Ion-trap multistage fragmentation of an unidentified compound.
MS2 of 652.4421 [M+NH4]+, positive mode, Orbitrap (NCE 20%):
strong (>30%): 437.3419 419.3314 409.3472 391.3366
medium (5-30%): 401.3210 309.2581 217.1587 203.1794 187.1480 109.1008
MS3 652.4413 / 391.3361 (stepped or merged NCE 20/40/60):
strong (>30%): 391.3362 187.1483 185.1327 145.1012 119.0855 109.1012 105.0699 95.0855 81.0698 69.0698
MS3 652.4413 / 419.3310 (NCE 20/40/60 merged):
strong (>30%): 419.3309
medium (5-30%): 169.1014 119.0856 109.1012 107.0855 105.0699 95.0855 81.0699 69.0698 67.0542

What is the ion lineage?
C36H62NO9+, minus C7H19NO9 gives C29H43+
C36H62NO9+, minus C6H19NO8 gives C30H43O+
- Neutral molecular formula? C36H58O9
- Can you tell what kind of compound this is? Steroids and steroid derivatives / Cucurbitacins
- What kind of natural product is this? Terpenoids; Triterpenoids
- Report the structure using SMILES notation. CC(CC=CC(C)(C)O)C1CCC2(C)C3C(OC4OC(CO)C(O)C(O)C4O)C=C4C(CCC(O)C4(C)C)C3(C=O)CCC12C
- Compound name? Momordicoside L
- In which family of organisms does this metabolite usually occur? Cucurbitaceae
